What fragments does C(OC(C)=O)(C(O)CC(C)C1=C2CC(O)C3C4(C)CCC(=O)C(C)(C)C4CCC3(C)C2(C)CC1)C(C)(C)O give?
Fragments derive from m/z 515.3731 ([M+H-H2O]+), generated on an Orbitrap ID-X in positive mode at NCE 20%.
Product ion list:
97.0645	66
151.1117	100
205.1591	71
219.1748	84
339.2692	95
365.2848	58
383.2958	52
515.3749	78
